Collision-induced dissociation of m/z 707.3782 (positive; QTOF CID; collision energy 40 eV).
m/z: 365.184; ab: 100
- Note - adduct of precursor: [2M+Na]+
- Which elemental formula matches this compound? C20H26N2O3
